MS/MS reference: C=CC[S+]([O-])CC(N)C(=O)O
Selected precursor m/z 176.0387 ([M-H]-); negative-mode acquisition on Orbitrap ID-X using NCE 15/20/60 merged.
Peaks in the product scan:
47.9672 46
60.9927 21
63.9620 295
70.9956 83
72.9987 241
74.0065 286
89.0062 125
117.9726 33
134.9991 999
176.0382 39
